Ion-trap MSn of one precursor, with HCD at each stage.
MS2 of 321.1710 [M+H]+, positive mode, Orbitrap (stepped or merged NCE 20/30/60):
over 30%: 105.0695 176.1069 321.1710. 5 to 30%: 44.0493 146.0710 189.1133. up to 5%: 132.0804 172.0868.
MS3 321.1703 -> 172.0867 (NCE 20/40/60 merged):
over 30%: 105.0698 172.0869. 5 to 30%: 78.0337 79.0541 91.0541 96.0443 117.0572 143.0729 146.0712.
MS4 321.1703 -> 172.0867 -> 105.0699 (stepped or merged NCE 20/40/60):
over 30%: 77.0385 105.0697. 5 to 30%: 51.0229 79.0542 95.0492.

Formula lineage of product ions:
C19H21N4O+ -(C9H11NO)-> C10H10N3+ -(C2HN3)-> C8H9+
Question: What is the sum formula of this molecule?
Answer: C19H20N4O
Question: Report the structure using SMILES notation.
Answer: n1c(-c2ccccn2)ccn1CCNC(=O)Cc1cccc(C)c1
